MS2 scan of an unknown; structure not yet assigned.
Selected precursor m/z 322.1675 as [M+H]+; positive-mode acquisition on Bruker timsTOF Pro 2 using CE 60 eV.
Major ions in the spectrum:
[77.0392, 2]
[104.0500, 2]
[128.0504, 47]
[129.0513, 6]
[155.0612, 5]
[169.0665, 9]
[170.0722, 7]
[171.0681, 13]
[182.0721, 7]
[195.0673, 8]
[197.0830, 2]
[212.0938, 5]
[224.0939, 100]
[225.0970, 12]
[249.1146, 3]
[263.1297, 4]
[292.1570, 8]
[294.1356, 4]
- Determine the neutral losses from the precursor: CH2O (formaldehyde) to 292.1570
- Which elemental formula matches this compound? C18H19N5O
- In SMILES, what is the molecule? c1ccc(-c2cc(N3CCC4(CCO4)CC3)n3ncnc3n2)cc1
